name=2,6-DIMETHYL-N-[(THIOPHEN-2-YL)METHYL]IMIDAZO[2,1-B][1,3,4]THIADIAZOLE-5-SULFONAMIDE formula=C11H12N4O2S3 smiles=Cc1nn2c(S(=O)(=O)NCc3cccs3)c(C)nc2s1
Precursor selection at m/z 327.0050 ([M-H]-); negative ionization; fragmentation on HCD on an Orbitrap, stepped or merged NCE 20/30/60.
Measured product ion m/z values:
intense at m/z 327.0039 175.9837 64.9700 63.9621.
moderate at m/z 190.9274 82.9960 57.9755.
